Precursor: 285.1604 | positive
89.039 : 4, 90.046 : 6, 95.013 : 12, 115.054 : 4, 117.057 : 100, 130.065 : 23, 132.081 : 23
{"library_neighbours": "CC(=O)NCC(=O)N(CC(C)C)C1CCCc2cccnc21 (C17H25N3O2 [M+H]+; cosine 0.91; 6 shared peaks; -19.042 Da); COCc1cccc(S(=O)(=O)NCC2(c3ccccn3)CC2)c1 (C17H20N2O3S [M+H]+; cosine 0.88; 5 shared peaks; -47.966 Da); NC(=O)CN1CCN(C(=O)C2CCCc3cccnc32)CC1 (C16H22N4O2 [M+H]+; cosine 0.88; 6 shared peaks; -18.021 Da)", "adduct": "[M+H]+", "neutral_mass": "284.1525", "formula": "C17H20N2O2", "smiles": "CC(C)N(C(=O)c1ccoc1)C1CCCc2cccnc21", "instrument": "Bruker timsTOF Pro 2", "collision_energy": "60 eV", "ccs": "163.9"}
